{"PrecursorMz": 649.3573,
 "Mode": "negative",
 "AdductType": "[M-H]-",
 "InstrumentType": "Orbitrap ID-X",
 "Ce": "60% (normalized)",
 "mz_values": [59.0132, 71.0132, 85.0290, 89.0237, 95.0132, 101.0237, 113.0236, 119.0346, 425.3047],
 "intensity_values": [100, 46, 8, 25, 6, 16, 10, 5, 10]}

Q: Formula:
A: C35H54O11
Q: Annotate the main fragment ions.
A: 425.3047 C28H41O3-, 113.0236 C5H5O3-, 101.0237 C4H5O3-, 95.0132 C5H3O2-, 89.0237 C3H5O3-, 85.0290 C4H5O2-, 71.0132 C3H3O2-, 59.0132 C2H3O2-
Q: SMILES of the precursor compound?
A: CC1(C)CCC2(C(=O)O)CCC3=C(CCC4C3(C)CCC3C4(C)CC(O)C(OC4OC(CO)C(O)C(O)C4O)C3(C)C(=O)O)C2C1
Q: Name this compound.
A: Fallaxsaponin A
